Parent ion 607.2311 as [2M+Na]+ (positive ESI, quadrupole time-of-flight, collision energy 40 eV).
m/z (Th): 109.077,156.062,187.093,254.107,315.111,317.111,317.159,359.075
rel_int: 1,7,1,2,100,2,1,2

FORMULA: C18H16N2O2
FRAGMENTS: 315.111 C18H16N2NaO2+
RDBE: 12
NAME: N-[(4-hydroxyphenyl)methyl]-N-methylisoquinoline-1-carboxamide
SMILES: CN(Cc1ccc(O)cc1)C(=O)c1nccc2ccccc12
